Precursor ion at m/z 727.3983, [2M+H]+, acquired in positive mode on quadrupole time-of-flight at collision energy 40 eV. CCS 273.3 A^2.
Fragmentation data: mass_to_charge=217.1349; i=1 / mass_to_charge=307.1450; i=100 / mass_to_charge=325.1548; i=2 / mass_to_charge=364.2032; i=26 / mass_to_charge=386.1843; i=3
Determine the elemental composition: C22H25N3O2. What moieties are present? amide, lactam, aniline nitrogen, benzene ring. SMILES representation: c1(N2CCC(Nc3cc(C(=O)NC4CC4)ccc3C)C2=O)ccc(C)cc1.
